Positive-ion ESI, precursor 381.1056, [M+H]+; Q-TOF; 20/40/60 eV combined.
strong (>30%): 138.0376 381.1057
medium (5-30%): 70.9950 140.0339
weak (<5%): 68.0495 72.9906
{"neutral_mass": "380.0977", "precursor_ion": "C16H21N4O3S2+", "fragments": "138.0376 C7H8NS+", "formula": "C16H20N4O3S2", "rdbe": "9", "groups": "sulfonamide; thiazole; pyrimidine", "smiles": "CCS(=O)(=O)N1CCc2c(ncn(Cc3csc(C4CC4)n3)c2=O)C1"}
